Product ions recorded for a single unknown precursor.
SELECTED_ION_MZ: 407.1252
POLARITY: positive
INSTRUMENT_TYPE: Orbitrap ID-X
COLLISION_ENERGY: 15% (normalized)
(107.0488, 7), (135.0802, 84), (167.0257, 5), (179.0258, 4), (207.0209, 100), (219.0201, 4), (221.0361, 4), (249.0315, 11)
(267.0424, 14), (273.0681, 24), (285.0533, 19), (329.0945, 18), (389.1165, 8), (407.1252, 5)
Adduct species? [M+H-H2O]+
What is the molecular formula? C21H25ClO7
Candidate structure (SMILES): CCOc1ccc(Cc2cc(C3(O)OC(CO)C(O)C(O)C3O)ccc2Cl)cc1
Known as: Dapagliflozin impurity
